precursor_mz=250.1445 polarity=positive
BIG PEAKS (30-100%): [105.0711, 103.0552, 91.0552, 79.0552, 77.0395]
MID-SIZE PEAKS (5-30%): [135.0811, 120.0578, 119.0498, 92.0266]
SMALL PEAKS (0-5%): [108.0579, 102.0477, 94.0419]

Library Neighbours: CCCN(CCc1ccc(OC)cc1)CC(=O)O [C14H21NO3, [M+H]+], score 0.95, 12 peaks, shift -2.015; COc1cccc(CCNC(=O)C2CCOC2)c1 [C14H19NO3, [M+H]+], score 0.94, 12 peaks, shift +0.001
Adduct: [M+H]+
Formula: C14H19NO3
Fragments: 103.0552 C8H7+, 91.0552 C7H7+, 77.0395 C6H5+
Groups: carboxylic acid; methoxy; tertiary amine; benzene ring; pyrrolidine
Smiles: COc1ccc(CCN2CCCC2C(=O)O)cc1
Instrument: Bruker timsTOF Pro 2
Collision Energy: 60 eV
Ccs: 155.9
